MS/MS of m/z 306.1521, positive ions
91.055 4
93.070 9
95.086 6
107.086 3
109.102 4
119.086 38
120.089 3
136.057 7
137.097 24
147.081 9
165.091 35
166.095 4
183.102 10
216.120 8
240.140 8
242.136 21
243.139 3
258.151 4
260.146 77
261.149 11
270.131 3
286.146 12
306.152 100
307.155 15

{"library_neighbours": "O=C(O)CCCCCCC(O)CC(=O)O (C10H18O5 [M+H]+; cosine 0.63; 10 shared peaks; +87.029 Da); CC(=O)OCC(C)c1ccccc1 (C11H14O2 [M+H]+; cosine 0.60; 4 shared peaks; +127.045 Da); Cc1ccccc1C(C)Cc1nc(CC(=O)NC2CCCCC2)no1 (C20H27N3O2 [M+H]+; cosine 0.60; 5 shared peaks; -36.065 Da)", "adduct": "[M+H]+", "neutral_mass": "305.1439", "formula": "C14H21F2NO4", "precursor_ion": "C14H22F2NO4+", "smiles": "CCC(F)(F)C(=O)N1CCC(C2CCC(C(=O)O)O2)CC1", "instrument": "Bruker timsTOF Pro 2", "collision_energy": "20 eV", "ccs": "161.4"}
